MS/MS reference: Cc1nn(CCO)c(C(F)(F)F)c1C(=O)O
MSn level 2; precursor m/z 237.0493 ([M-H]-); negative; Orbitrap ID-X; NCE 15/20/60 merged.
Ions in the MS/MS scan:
65.9980 6
68.9952 3 CF3-
76.0187 3
92.9952 6
102.0155 4
103.0296 10 C6H3N2-
120.0186 4
127.0308 4
149.0327 100 C5H4F3N2-
193.0588 60 C7H8F3N2O-
237.0485 10 C8H8F3N2O3-
